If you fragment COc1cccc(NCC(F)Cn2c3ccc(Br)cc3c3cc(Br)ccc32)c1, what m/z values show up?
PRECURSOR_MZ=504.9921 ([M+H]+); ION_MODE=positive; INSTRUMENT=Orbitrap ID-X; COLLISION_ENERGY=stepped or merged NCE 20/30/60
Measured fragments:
108.0570 = 5 = C7H8O+; 136.0757 = 61 = C8H10NO+; 147.0679 = 4 = C9H9NO+; 161.0835 = 6 = C10H11NO+; 162.0914 = 33 = C10H12NO+; 182.0977 = 14 = C10H13FNO+; 204.0810 = 100; 205.0889 = 35; 244.9836 = 26 = C12H8BrN+; 256.9837 = 15 = C13H8BrN+; 281.9919 = 7; 284.0073 = 55 = C15H11BrN+; 303.0058 = 11 = C15H11BrFN+; 335.9022 = 9 = C13H8Br2N+; 426.0735 = 5 = C22H20BrFN2O+; 504.9916 = 6 = C22H20Br2FN2O+
